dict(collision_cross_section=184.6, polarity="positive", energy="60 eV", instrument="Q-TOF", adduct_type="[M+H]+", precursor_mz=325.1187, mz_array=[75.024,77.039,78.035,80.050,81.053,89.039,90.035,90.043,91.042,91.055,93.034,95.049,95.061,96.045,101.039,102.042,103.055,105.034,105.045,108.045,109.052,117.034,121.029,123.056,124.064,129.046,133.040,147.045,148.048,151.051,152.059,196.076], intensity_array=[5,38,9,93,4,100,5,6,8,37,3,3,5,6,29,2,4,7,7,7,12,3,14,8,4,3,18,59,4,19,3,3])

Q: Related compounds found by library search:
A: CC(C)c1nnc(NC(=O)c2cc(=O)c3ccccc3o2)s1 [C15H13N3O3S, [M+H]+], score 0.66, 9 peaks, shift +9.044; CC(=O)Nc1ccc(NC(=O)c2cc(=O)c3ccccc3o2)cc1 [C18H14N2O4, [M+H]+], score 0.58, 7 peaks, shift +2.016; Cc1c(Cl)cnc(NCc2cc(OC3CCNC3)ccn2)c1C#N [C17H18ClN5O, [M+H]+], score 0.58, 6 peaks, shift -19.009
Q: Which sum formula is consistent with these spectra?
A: C18H16N2O4
Q: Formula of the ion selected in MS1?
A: C18H17N2O4+
Q: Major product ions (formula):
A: 151.051 C7H7N2O2+, 147.045 C9H7O2+, 133.040 C7H5N2O+, 109.052 C6H7NO+, 101.039 C8H5+, 80.050 C5H6N+, 78.035 C5H4N+, 77.039 C6H5+
Q: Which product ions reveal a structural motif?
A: 77.039 = phenyl
Q: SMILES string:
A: CCOc1cc(CNC(=O)c2cc(=O)c3ccccc3o2)ccn1
